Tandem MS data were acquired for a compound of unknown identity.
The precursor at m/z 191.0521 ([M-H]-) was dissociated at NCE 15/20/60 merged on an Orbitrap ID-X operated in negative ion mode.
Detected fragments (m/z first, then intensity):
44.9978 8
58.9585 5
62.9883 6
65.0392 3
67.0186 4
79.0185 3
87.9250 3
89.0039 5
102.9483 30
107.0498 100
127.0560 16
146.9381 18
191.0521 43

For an [M-H]- ion, the uncharged species has mass 191.0521 + 1.0073 = 192.0594 Da.
Elemental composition C8H10F2O3 (-2.2 ppm, RDBE 3), picked from 2 formulas within 5 ppm.
Candidate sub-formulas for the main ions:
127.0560 C7H8FO-, loss of CHFO2
107.0498 C7H7O-, loss of CH2F2O2
79.0185 C5H3O-, loss of C3H6F2O2
67.0186 C4H3O-, loss of C4H6F2O2
65.0392 C5H5-, loss of C3H4F2O3
44.9978 CHO2-, loss of C7H8F2O
Answer: C8H10F2O3, CC1(C(=O)O)CCOC12CC2(F)F
